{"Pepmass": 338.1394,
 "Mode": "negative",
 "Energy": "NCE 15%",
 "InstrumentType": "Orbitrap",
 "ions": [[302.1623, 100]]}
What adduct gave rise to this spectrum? [M+Cl]-
Top-ranked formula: C15H21N5O2
Formula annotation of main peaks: 302.1623 C15H20N5O2-
What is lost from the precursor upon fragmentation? ClH (hydrogen chloride) to 302.1623
Which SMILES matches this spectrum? Cc1cc(C)c(C(=O)NCC2CCC(c3n[nH]c(C)n3)O2)[nH]1
